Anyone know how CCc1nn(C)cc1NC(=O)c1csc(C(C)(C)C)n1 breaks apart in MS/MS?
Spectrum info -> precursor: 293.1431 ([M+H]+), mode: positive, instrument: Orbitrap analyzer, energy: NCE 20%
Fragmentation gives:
abundant, 30-100%:
293.1431 [C14H21N4OS+]
less abundant, 5-30%:
186.0583 275.1327 [C14H19N4S+]
low abundance, 0-5%:
142.0685 [C7H12NS+]
